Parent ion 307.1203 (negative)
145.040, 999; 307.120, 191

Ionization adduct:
[M-H]-
Which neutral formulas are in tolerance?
C10H21F4N2O2P (-0.3 ppm), C8H18FN8O2P (+0.5 ppm), C17H16N4O2 (+0.8 ppm), C15H21N2O3P (-4.6 ppm); 17 CHNOPSFCl formulas within 5 ppm
Based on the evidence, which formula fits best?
C17H16N4O2
What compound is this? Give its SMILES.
O=C(NCCCn1cnc2ccccc2c1=O)c1ccncc1
Instrument:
Orbitrap ID-X
CE:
NCE 20
